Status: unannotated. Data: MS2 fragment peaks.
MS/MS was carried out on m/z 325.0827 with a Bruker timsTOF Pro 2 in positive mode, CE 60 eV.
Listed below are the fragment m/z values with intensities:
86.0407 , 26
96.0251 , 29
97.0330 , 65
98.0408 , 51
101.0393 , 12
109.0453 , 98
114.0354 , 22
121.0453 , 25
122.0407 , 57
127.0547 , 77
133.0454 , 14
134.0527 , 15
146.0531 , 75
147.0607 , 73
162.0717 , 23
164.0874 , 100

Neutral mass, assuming [M+H]+: 325.0827 - 1.0073 = 324.0754 Da.
Against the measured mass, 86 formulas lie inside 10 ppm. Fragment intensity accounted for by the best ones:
C14H13FN2O6 -1.1 ppm, 100%
C10H9F5N6O -1.2 ppm, 100%
C15H14F2N2O2S +3.1 ppm, 100%
Product-ion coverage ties C15H14F2N2O2S with C14H13FN2O6; formula assigned as C15H14F2N2O2S (+3.1 ppm, RDBE 9).
Top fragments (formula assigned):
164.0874 C10H11FN+, loss of C5H4FNO2S
162.0717 C10H9FN+, loss of C5H6FNO2S
147.0607 C10H8F+, loss of C5H7FN2O2S
146.0531 C10H7F+, loss of C5H8FN2O2S
127.0547 C10H7+, loss of C5H8F2N2O2S
121.0453 C8H6F+, loss of C7H9FN2O2S
109.0453 C7H6F+, loss of C8H9FN2O2S; fluorobenzyl
Substructure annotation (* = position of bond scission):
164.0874 *N1CCCC1c1cccc(F)c1
162.0717 *N1CCCC1c1cccc(F)c1
147.0607 *CCCC(*)c1cccc(F)c1
121.0453 *CC(*)c1cccc(F)c1
Everything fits O=S(=O)(c1cncc(F)c1)N1CCCC1c1cccc(F)c1, a C15H14F2N2O2S molecule.
Why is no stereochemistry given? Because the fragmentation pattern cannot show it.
